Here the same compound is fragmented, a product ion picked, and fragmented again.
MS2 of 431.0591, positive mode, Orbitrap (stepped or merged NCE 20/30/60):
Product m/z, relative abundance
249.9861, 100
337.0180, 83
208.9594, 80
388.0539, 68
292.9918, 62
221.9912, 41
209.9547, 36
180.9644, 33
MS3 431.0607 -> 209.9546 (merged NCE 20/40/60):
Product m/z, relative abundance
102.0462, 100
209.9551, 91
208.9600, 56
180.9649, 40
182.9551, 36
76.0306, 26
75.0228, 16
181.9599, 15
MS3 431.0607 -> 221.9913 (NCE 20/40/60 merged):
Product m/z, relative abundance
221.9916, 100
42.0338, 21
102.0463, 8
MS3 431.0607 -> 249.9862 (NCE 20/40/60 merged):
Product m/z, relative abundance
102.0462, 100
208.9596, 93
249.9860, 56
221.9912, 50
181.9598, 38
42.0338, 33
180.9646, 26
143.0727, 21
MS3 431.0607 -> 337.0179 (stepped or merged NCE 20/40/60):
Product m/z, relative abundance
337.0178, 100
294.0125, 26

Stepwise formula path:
C20H20BrN2O4+ -(C12H15NO3)-> C8H5BrNO+
C20H20BrN2O4+ -(C10H11NO4)-> C10H9BrN+
C20H20BrN2O4+ -(C9H11NO3)-> C11H9BrNO+
C20H20BrN2O4+ -(C6H6O)-> C14H14BrN2O3+
Adduct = [M+H]+
Formula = C20H19BrN2O4
Smiles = CC1=C(C(=O)OCCOc2ccccc2)C(c2ccc(Br)cc2)NC(=O)N1
